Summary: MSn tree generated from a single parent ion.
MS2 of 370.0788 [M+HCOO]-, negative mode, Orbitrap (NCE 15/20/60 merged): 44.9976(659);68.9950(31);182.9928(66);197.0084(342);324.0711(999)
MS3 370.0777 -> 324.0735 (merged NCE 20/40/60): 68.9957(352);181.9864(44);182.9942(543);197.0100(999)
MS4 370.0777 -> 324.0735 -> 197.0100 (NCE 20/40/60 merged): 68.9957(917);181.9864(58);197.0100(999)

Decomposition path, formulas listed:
C13H16ClF3N3O4- -(CH2O2)-> C12H14ClF3N3O2- -(C6H9NO2)-> C6H5ClF3N2-
Formula: C12H15ClF3N3O2
Smiles: Cc1c(Cl)c(C(F)(F)F)nn1CC(=O)NCC1CCCO1
